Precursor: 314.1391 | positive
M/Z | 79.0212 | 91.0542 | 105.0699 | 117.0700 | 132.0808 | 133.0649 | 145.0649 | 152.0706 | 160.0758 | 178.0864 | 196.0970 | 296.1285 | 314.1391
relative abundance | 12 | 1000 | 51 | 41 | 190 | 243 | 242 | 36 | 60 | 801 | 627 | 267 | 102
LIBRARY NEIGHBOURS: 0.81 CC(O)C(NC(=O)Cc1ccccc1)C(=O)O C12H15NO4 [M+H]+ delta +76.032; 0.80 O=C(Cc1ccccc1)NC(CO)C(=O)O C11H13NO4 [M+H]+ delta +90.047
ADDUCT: [M+H]+
FORMULA: C18H19NO4
DIAGNOSTIC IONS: 91.0542 = benzyl/tropylium
CLASS: Phenylpropanoic acids
NAME: CPA inhibitor
SMILES: ON(CC(Cc1ccccc1)C(=O)O)C(=O)Cc1ccccc1
INSTRUMENT: Orbitrap ID-X
COLLISION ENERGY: NCE 15%
